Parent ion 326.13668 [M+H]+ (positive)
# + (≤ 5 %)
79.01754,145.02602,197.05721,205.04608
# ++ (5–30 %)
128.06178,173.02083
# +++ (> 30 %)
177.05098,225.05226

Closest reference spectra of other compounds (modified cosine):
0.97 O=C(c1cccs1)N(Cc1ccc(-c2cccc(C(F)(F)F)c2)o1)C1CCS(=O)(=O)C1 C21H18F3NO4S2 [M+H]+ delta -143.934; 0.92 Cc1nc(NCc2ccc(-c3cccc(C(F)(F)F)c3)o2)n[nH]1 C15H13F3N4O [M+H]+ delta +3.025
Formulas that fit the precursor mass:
C17H18F3NO2 (+1.4 ppm), C20H20FNS (-2.0 ppm), C7H16F5N7O2 (+2.6 ppm); 26 CHNOPSFCl formulas within 5 ppm
What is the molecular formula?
C17H18F3NO2
What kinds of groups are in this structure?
secondary amine, benzene ring, furan, trifluoromethyl
Identify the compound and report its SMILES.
FC(F)(F)c1cccc(-c2ccc(CNCC3CCCO3)o2)c1
MS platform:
Orbitrap ID-X
Which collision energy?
60% (normalized)
